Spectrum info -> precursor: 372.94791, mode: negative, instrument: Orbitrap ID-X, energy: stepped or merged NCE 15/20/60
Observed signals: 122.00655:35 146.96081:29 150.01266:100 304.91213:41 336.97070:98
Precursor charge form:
[M+Cl]-
Which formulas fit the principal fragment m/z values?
336.97070 C13H7Cl2N4OS-; 150.01266 C6H4N3S-
Which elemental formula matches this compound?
C13H8Cl2N4OS
Structure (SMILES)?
O=C(Nc1ccc(Cl)c(Cl)c1)Nc1ccc2nnsc2c1
What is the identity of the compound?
BTdCPU
